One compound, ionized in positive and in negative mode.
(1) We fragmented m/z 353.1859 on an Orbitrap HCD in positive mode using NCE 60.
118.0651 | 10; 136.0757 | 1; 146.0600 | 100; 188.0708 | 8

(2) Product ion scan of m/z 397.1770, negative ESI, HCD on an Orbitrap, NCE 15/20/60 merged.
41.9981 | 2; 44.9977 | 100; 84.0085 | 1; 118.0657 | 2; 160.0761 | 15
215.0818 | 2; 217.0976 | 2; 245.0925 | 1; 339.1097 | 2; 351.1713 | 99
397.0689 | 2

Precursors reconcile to 352.1786 from 353.1859 as [M+H]+; 352.1788 from 397.1770 as [M+HCOO]-.
Formula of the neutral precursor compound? C21H24N2O3. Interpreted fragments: from the [M+HCOO]- precursor, 351.1713 C21H23N2O3-, 160.0761 C10H10NO-. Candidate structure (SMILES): CC(=O)N1CCc2cc(C(=O)NCC(O)c3cc(C)cc(C)c3)ccc21.
